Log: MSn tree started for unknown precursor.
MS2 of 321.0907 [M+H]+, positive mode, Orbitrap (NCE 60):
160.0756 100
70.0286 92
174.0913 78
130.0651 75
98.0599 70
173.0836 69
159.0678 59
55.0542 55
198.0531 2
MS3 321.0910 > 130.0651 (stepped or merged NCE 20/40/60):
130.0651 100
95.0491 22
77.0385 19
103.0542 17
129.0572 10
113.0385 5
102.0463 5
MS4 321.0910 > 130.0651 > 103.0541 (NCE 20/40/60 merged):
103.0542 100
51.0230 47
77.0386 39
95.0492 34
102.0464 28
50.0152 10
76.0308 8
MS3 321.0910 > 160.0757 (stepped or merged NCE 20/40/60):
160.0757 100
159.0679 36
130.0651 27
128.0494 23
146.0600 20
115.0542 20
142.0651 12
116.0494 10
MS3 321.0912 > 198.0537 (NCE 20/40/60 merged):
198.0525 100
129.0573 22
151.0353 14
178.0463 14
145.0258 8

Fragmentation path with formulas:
C15H17N2O4S+ -(C6H9NO4S)-> C9H8N+ -(CHN)-> C8H7+
C15H17N2O4S+ -(C5H7NO3S)-> C10H10NO+
C15H17N2O4S+ -(C3H9NO2S)-> C12H8NO2+
1. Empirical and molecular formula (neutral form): C15H16N2O4S
2. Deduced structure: COc1cc(C(=O)N2CCS(=O)(=O)CC2)c2ccccc2n1
